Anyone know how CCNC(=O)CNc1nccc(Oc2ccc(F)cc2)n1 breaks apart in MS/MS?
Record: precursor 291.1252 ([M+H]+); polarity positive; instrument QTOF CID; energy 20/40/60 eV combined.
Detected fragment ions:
M/Z | 291.125 | 246.068 | 218.073 | 189.046 | 162.035 | 161.051 | 149.051 | 134.040 | 124.052 | 121.032 | 106.040 | 95.029 | 79.029 | 75.023
RelativeIntensity | 5 | 47 | 100 | 32 | 3 | 2 | 17 | 2 | 3 | 8 | 6 | 14 | 4 | 3
assignment | C14H16FN4O2+ | C12H9FN3O2+ | C11H9FN3O+ | C10H6FN2O+ | - | C9H6FN2+ | - | - | - | - | C5H4N3+ | C6H4F+ | C4H3N2+ | C6H3+
Ion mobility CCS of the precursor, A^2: 170.5
